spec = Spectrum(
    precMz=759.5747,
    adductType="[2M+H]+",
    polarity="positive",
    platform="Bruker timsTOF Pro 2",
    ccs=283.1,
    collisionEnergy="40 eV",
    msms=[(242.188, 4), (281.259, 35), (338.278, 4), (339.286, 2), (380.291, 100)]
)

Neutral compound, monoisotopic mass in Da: 379.2835
Anyone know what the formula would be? C21H37N3O3
Inferred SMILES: CC(=O)NCC(=O)NCC1CCC(CNC(=O)C2CC(C(C)(C)C)C2)CC1
